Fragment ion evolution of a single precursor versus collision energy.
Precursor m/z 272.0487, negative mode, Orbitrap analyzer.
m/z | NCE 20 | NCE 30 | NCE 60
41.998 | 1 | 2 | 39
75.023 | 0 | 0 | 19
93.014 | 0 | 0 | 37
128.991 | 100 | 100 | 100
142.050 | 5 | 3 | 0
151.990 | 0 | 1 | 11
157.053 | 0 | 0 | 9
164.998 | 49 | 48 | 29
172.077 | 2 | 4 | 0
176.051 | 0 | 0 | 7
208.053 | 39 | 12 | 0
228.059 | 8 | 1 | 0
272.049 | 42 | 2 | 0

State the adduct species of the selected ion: [M-H]-. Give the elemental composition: C12H13ClFNO3. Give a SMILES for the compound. CC(C)C(NC(=O)c1cc(Cl)ccc1F)C(=O)O.
